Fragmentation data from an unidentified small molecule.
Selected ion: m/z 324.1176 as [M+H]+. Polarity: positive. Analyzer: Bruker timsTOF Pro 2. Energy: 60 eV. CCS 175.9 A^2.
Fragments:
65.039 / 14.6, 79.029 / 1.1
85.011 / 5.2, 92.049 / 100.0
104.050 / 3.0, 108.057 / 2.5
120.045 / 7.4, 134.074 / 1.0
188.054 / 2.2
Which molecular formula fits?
C18H17N3OS
In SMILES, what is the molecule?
Cc1ncccc1C(=O)NCCc1csc(-c2ccccc2)n1
